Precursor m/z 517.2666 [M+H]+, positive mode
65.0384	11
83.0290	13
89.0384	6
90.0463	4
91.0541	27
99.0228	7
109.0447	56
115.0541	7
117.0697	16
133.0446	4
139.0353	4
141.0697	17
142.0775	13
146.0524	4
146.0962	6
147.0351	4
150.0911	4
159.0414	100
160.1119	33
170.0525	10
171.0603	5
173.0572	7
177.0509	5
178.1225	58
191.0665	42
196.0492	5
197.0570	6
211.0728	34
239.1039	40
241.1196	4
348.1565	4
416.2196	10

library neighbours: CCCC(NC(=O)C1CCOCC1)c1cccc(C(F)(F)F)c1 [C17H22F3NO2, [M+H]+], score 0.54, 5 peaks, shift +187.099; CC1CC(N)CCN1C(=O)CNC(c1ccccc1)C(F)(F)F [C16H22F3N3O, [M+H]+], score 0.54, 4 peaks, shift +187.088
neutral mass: 516.2600
candidate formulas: C29H35F3N2O3 (-1.3 ppm), C30H39F2O3P (-2.3 ppm), C20H43ClFN6O2PS (+2.9 ppm), C23H46ClO8P (-5.0 ppm); 122 CHNOPSFCl formulas within 5 ppm
formula: C29H35F3N2O3
fragments: 239.1039 C14H14F3+, 211.0728 C12H10F3+, 191.0665 C12H9F2+, 178.1225 C11H16NO+, 159.0414 C8H6F3+
smiles: CCc1cc(C(C)=NOCc2ccc(C3CCCCC3)c(C(F)(F)F)c2)ccc1CN1CC(C(=O)O)C1
name: Siponimod
instrument: Orbitrap ID-X, MSn scans merged into one pseudo-MS2
collision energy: stepped or merged NCE 20/30/40/60
